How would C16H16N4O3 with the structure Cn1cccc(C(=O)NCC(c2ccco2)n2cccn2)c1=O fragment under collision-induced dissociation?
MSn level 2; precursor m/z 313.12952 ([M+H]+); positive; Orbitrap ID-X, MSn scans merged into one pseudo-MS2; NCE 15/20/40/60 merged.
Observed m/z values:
{245.09220, 904} [C13H13N2O3+]  {227.08148, 557} [C13H11N2O2+]
{170.05998, 88}  {158.05989, 30}
{154.04974, 800}  {136.03923, 999} [C7H6NO2+]
{132.04427, 40} [C8H6NO+]  {130.06499, 38}
{108.04429, 131} [C6H6NO+]  {96.04429, 93} [C5H6NO+]
{80.04937, 145} [C5H6N+]  {78.03372, 90} [C5H4N+]
{65.03849, 53} [C5H5+]  {53.03852, 161} [C4H5+]
{51.02288, 34} [C4H3+]  {42.03382, 27} [C2H4N+]
